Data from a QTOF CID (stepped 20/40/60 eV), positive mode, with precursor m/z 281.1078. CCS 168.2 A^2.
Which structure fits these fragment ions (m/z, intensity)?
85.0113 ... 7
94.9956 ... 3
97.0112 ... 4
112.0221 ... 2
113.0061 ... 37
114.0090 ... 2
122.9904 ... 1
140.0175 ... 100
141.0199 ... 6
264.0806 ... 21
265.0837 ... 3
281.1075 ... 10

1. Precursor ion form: [M+H]+
2. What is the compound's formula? C12H16N4O2S
3. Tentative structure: CC(C)(C)c1nnc(NCc2cc(C(N)=O)cs2)o1
